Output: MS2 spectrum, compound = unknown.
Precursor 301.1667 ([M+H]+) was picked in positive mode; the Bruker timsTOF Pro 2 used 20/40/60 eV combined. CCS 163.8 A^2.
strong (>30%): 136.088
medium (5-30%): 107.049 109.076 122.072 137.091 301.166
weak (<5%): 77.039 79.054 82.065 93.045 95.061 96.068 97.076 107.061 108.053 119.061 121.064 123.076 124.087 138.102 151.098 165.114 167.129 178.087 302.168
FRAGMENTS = 138.102 C7H12N3+, 136.088 C7H10N3+, 122.072 C6H8N3+, 107.049 C7H7O+, 95.061 C5H7N2+
DIAGNOSTIC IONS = 77.039 = phenyl
FORMULA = C16H20N4O2
RDBE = 9
SMILES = CN(Cc1cnc(N(C)C)nc1)C(=O)Cc1ccccc1O
